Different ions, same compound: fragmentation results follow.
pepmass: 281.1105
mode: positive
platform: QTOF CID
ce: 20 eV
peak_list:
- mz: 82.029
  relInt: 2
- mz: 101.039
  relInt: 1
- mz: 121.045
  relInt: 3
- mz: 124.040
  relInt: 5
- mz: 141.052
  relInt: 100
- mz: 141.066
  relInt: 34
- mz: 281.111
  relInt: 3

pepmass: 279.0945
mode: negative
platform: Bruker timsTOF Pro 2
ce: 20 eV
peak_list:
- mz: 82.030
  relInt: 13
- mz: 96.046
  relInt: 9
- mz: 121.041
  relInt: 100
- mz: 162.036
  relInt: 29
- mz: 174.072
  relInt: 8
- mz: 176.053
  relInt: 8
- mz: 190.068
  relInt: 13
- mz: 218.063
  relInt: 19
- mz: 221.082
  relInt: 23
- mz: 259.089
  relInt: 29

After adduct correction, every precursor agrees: 280.1032 from 281.1105 as [M+H]+, 280.1018 from 279.0945 as [M-H]-.
formula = C14H14F2N2O2
fragments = from the [M-H]- precursor, 259.089 C14H12FN2O2-, 162.036 C9H5FNO-, 121.041 C6H5N2O-, 96.046 C5H6NO-, 82.030 C4H4NO-
smiles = Cc1noc(C)c1C(=O)NC(C)c1ccc(F)cc1F
